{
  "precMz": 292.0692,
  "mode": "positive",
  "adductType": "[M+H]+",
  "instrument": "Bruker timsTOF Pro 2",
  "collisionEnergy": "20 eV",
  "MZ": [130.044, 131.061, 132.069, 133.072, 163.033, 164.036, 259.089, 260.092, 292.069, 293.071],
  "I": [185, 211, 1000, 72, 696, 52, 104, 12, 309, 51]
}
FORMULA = C12H13N5S2
SMILES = CN(C)c1nnc(SCc2cccc3nccn23)s1
